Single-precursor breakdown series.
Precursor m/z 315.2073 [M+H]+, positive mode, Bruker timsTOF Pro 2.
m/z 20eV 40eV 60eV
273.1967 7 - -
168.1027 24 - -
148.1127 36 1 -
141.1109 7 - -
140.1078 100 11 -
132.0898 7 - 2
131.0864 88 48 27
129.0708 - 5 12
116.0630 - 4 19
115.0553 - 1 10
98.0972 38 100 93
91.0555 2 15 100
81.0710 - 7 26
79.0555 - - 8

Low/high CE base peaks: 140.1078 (C8H14NO+) / 91.0555 (C7H7+).
- Formula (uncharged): C19H26N2O2
- Write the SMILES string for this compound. CC(=O)NC(CC1CCC1)C(=O)NC1CC(c2ccccc2)C1
